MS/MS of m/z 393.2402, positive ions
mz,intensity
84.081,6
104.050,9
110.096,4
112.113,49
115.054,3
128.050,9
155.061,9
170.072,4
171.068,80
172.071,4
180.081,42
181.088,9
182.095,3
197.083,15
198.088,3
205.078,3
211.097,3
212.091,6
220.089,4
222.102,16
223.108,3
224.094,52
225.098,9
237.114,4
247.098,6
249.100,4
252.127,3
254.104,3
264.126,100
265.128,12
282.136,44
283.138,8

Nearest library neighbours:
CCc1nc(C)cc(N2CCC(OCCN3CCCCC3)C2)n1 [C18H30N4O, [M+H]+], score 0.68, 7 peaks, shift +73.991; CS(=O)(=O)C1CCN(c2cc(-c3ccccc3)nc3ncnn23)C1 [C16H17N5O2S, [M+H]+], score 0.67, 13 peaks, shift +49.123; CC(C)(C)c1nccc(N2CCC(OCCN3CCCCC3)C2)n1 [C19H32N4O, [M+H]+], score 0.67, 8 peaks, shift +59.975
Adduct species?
[M+H]+
neutral_monoisotopic_mass:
392.2325
What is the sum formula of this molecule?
C22H28N6O
Any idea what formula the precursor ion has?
C22H29N6O+
Top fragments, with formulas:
282.136 C15H16N5O+, 264.126 C15H14N5+, 247.098 C15H11N4+, 224.094 C12H10N5+, 197.083 C11H9N4+, 171.068 C9H7N4+, 112.113 C7H14N+, 84.081 C5H10N+
Anything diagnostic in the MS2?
84.081 = tetrahydropyridinium (piperidine type)
Substructure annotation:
tertiary amine; benzene ring; piperidine; pyrrolidine; pyrimidine
Which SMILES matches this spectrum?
C1CCCCN1CCOC1CCN(c2cc(-c3ccccc3)nc3ncnn23)C1
Instrument:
Bruker timsTOF Pro 2
Energy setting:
60 eV
CCS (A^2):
194.4
